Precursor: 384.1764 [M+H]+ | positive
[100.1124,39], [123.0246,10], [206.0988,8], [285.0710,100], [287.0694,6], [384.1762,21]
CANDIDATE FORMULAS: C15H25ClF3N5O (-2.2 ppm), C18H26FN3O3S (+3.2 ppm), C12H26ClF4N5O2 (-5.2 ppm), C12H27FN7O2PS (+5.9 ppm), C13H26F5N3O2S (+6.6 ppm); 75 CHNOPSFCl formulas within 10 ppm
FORMULA: C18H26FN3O3S
FRAGMENTS: 285.0710 C12H14FN2O3S+; 123.0246 C7H4FO+; 100.1124 C6H14N+
GROUPS: amide; sulfonamide; benzene ring; piperidine; aryl fluoride
SMILES: C1CCCCN(S(=O)(=O)NC2CCN(C(=O)c3ccccc3F)CC2)C1
NAME: N-[1-(2-fluorobenzoyl)piperidin-4-yl]azepane-1-sulfonamide
INSTRUMENT: Bruker timsTOF Pro 2
COLLISION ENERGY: 20 eV
CCS: 187.8
